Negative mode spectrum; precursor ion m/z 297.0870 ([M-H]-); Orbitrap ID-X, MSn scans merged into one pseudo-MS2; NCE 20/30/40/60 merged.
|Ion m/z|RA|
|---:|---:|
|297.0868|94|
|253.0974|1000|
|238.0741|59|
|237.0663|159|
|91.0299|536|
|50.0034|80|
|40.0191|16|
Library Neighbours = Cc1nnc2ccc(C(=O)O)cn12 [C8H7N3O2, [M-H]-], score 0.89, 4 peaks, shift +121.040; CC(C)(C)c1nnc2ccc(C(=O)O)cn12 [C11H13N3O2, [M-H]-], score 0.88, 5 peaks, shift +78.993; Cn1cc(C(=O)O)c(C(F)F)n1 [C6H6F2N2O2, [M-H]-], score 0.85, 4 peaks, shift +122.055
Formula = C16H14N2O4
Rdbe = 11
Class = Organoheterocyclic compounds > Benzopyrans > 1-benzopyrans
Smiles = CC(C)c1ccc2oc3nc(N)c(C(=O)O)cc3c(=O)c2c1
Name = amlexanox
